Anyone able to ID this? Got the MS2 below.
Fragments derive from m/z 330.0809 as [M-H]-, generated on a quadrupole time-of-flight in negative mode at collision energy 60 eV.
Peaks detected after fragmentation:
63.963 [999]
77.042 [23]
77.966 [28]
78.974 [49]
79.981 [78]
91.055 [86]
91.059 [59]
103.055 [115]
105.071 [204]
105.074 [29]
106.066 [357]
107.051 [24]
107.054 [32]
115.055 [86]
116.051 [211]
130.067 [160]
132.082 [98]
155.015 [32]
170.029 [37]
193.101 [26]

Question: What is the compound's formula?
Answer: C17H17NO4S
Question: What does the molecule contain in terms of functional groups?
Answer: carboxylic acid, sulfonamide, benzene ring
Question: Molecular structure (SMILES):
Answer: O=C(O)c1cc(S(=O)(=O)NCC2Cc3ccccc32)ccc1C
